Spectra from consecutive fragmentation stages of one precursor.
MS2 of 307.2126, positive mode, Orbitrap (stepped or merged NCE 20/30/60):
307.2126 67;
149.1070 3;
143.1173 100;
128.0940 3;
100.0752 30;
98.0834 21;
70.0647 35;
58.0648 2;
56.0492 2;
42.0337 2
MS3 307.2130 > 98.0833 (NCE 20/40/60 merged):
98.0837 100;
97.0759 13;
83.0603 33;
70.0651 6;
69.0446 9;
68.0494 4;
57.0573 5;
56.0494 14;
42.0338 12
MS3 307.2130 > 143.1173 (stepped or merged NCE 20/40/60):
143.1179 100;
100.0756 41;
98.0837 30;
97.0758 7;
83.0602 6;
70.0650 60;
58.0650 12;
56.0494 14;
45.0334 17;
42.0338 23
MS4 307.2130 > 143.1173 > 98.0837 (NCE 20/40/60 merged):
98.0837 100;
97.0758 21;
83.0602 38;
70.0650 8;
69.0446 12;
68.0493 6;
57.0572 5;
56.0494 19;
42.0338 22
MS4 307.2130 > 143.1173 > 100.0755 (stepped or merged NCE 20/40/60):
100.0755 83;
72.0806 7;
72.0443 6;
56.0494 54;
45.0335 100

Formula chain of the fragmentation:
C16H27N4O2+ -(C11H17N2O2)-> C5H10N2+
C16H27N4O2+ -(C9H12N2O)-> C7H15N2O+ -(C2H5O)-> C5H10N2+
C16H27N4O2+ -(C9H12N2O)-> C7H15N2O+ -(C2H5N)-> C5H10NO+
1. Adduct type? [M+H]+
2. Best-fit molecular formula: C16H26N4O2
3. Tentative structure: CN(C)c1ccc(NC(=O)CN2CCN(CCO)CC2)cc1
4. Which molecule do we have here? N-[4-(dimethylamino)phenyl]-2-[4-(2-hydroxyethyl)-1-piperazinyl]acetamide
